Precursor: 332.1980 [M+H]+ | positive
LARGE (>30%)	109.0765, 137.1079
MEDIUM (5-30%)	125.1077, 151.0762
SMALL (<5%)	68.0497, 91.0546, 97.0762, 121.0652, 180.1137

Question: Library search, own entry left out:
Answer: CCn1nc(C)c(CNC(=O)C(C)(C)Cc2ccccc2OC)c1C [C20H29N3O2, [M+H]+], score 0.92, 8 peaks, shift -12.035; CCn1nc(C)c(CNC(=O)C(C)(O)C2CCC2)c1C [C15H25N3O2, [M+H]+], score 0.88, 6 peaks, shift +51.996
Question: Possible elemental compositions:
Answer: C13H28F3N3OS (+0.6 ppm), C9H27FN7O3P (+3.1 ppm), C18H25N3O3 (+3.4 ppm); 24 CHNOPSFCl formulas within 10 ppm
Question: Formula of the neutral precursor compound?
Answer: C18H25N3O3
Question: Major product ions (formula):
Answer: 180.1137 C9H14N3O+, 151.0762 C9H11O2+, 137.1079 C8H13N2+, 125.1077 C7H13N2+, 109.0765 C6H9N2+
Question: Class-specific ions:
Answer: 91.0546 = benzyl/tropylium
Question: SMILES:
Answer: CCn1nc(C)c(CNC(=O)Cc2c(OC)cccc2OC)c1C
Question: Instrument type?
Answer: Bruker timsTOF Pro 2
Question: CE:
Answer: 40 eV
Question: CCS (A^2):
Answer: 178.8
